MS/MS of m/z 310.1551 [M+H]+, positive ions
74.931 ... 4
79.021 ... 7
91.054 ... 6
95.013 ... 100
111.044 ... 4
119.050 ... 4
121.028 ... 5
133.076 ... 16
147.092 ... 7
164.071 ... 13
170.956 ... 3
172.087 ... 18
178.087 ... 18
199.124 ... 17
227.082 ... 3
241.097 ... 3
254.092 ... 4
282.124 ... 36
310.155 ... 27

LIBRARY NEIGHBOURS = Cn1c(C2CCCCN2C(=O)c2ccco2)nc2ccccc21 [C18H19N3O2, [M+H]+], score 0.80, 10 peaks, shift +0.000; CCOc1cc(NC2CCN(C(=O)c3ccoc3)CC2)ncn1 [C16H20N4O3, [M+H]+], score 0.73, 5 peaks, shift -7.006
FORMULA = C18H19N3O2
PRECURSOR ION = C18H20N3O2+
DIAGNOSTIC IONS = 91.054 = benzyl/tropylium
GROUPS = phenol; benzene ring; imidazole
SMILES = CCOc1ccc(C=Nc2nc3ccccc3n2CC)c(O)c1
INSTRUMENT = Orbitrap ID-X
COLLISION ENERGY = NCE 45
